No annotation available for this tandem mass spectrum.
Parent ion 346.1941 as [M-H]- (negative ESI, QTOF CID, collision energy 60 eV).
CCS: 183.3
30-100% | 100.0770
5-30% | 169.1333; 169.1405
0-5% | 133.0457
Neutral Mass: 347.2009
Precursor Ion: C19H25FN3O2-
Fragments: 169.1333 C9H17N2O-, 100.0770 C5H10NO-
Formula: C19H26FN3O2
Rdbe: 8
Groups: amide; urea; benzene ring; piperidine; aryl fluoride
Name: N1-(5-fluoro-2,3-dihydro-1H-inden-1-yl)-N3-propylpiperidine-1,3-dicarboxamide
Smiles: CCCNC(=O)C1CCCN(C(=O)NC2CCc3cc(F)ccc32)C1
